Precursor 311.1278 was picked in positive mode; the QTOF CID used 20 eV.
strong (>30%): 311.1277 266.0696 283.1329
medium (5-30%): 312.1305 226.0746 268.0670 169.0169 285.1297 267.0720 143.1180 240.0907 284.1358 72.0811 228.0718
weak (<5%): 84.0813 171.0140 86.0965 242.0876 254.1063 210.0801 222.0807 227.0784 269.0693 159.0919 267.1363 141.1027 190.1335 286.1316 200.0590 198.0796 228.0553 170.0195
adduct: [M+H]+
neutral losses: CO (carbon monoxide) to 283.1329, C2H7N (dimethylamine or ethylamine) to 266.0696
formula: C14H19ClN4O2
smiles: CCN1CCCN(C(=O)c2[nH]nc(C3CC3)c2Cl)CC1=O
